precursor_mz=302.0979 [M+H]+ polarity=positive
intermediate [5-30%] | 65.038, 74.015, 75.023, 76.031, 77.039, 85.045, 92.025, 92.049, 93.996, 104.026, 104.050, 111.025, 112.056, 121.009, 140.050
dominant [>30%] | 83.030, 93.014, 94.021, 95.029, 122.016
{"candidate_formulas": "C17H13F2NO2 (-2.7 ppm), C11H21ClFNO3S (-2.8 ppm), C12H16FN3O3S (+3.3 ppm), C13H17FNO4P (+9.0 ppm); 45 CHNOPSFCl formulas within 10 ppm", "formula": "C12H16FN3O3S", "diagnostic_ions": "77.039 = phenyl", "smiles": "CNS(=O)(=O)c1cc(C(=O)N2CCNCC2)ccc1F", "name": "2-fluoro-N-methyl-5-(piperazine-1-carbonyl)benzene-1-sulfonamide", "instrument": "Bruker timsTOF Pro 2", "collision_energy": "60 eV", "ccs": "177.1"}
